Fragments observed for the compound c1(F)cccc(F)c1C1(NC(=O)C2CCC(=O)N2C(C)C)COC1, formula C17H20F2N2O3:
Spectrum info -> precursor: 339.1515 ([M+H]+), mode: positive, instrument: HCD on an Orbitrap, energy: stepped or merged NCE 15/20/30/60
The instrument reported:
{"peak_list": [[214.0675, 999], [84.0445, 973], [339.1513, 755], [126.0912, 495], [141.0514, 330], [121.0451, 259], [127.0357, 245], [129.0451, 96], [170.0600, 80], [91.0544, 67], [56.0496, 67], [297.1048, 66], [169.0462, 64], [160.0754, 58], [153.0513, 54], [139.0358, 53], [133.0452, 52], [119.0495, 48], [46.0288, 33], [151.0359, 33]]}
